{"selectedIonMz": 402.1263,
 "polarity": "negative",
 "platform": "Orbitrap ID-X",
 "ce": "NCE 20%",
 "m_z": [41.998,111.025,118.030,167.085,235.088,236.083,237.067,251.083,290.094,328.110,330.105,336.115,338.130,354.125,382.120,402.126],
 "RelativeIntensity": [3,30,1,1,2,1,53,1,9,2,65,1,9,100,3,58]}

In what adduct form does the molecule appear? [M-H]-. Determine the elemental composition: C23H18FN3O3. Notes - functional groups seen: amide, benzene ring, aryl fluoride. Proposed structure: CC(Oc1ccccc1F)C(=O)Nc1ccc(-c2nc(-c3ccccc3)no2)cc1.
